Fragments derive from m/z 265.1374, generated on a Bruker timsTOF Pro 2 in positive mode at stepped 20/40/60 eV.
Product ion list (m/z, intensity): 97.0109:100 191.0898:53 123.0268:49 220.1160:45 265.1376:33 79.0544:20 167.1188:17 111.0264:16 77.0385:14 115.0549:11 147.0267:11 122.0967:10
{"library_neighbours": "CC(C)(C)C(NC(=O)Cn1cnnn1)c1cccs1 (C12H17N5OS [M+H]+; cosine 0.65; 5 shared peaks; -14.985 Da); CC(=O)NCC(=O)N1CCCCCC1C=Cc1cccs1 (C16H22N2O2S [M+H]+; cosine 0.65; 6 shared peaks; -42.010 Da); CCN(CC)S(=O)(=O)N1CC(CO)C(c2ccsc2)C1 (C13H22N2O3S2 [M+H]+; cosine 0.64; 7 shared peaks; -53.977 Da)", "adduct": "[M+H]+", "formula": "C14H20N2OS", "fragments": "220.1160 C13H18NS+; 191.0898 C12H15S+; 123.0268 C7H7S+", "smiles": "NC(=O)CN1CCCCCC1C=Cc1cccs1", "name": "2-{2-[2-(thiophen-2-yl)ethenyl]azepan-1-yl}acetamide"}
